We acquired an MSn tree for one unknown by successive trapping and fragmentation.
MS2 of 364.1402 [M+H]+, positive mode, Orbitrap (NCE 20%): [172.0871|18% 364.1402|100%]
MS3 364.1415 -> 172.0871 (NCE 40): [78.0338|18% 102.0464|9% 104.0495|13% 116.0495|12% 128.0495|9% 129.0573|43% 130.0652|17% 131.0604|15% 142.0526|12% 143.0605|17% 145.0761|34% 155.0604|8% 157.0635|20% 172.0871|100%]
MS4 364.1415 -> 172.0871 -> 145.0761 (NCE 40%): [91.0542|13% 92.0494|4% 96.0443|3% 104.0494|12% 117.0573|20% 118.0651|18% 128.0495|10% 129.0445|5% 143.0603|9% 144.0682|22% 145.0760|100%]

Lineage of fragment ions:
C19H18N5O3+ -(C9H8N2O3)-> C10H10N3+ -(CHN)-> C9H9N2+
Formula: C19H17N5O3
Smiles: Cn1nc(-c2cccnc2)cc1CNC(=O)Cn1c(=O)oc2ccccc21
